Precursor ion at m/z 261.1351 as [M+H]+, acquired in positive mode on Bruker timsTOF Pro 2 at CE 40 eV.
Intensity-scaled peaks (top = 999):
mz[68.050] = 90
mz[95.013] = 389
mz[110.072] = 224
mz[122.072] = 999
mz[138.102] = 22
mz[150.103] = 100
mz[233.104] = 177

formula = C13H16N4O2
smiles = Cn1c(CNC(=O)c2ccco2)nnc1C1CCC1
